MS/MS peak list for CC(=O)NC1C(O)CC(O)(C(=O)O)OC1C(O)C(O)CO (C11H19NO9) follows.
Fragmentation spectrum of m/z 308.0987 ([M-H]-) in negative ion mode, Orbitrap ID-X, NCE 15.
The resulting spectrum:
(87.008, 100.0%) C3H3O3-
(101.024, 2.9%) C4H5O3-
(119.034, 9.4%) C4H7O4-
(170.045, 25.7%) C7H8NO4-
(290.087, 3.6%) C11H16NO8-
(308.098, 29.3%) C11H18NO9-
